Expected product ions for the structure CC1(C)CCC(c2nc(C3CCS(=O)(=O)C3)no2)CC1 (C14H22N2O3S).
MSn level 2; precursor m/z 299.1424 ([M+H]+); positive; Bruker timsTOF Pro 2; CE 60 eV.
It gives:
LESS ABUNDANT (5–30 %) at m/z 80.050 / 95.060 / 97.040 / 97.076 / 111.117 / 207.149.
ABUNDANT (> 30 %) at m/z 69.070 / 119.017.
